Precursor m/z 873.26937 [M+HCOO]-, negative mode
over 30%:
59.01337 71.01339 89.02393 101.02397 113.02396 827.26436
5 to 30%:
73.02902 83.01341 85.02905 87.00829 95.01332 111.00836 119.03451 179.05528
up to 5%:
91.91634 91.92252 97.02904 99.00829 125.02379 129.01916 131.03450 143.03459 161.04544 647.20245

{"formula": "C30H52O26", "diagnostic_ions": "113.02396 = hexuronic-acid or hexose ring fragment, 59.01337 = acetate or sugar cross-ring ion", "rdbe": "5", "class": "Carbohydrates and carbohydrate conjugates", "np_class": "Carbohydrates; Saccharides; Polysaccharides", "name": "1F-Fructofuranosylnystose", "smiles": "OCC1OC(OC2(COC3(COC4(COC5(CO)OC(CO)C(O)C5O)OC(CO)C(O)C4O)OC(CO)C(O)C3O)OC(CO)C(O)C2O)C(O)C(O)C1O", "reported_from": "Saussurea costus, Allium cepa", "instrument": "Orbitrap ID-X", "collision_energy": "NCE 15/20/60 merged"}
